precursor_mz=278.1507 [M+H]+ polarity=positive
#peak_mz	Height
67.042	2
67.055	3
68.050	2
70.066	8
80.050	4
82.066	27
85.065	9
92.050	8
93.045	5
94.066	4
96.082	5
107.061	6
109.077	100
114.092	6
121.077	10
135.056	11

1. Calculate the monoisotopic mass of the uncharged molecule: 277.1426
2. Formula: C14H19N3O3
3. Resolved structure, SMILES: C(C(=O)Nc1cccnc1C)N1CCCCC(O)C1=O
4. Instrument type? Bruker timsTOF Pro 2
5. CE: 60 eV
